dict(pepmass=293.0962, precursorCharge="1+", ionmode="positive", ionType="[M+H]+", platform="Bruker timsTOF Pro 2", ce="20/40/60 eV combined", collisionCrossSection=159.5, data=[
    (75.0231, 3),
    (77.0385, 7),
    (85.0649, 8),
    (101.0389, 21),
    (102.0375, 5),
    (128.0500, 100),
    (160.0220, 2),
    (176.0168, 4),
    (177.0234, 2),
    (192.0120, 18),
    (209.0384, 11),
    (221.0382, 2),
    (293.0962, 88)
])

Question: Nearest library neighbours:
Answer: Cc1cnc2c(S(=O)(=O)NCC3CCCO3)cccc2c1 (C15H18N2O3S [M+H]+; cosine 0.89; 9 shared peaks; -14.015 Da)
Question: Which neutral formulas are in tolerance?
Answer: C14H14ClFN4 (-0.6 ppm), C14H16N2O3S (+2.6 ppm), C10H16N2O8 (-6.0 ppm), C8H17N6O2PS (+6.1 ppm), C9H14F2N6OS (-9.8 ppm); 46 CHNOPSFCl formulas within 10 ppm
Question: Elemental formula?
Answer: C14H16N2O3S
Question: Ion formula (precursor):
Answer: C14H17N2O3S+
Question: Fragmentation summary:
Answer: 209.0384 C9H9N2O2S+, 192.0120 C9H6NO2S+, 128.0500 C9H6N+, 85.0649 C5H9O+, 77.0385 C6H5+
Question: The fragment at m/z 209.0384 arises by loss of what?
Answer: C5H8O
Question: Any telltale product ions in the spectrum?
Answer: 77.0385 = phenyl
Question: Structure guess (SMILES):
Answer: C1CCC(CNS(=O)(=O)c2cccc3cccnc23)O1
Question: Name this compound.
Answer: N-[(oxolan-2-yl)methyl]quinoline-8-sulfonamide
